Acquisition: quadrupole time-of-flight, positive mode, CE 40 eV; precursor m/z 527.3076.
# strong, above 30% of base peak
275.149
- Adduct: [2M+Na]+
- MONOISOTOPIC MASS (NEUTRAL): 252.1586
- Based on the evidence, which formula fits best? C12H20N4O2
- Formula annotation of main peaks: 275.149 C12H20N4NaO2+
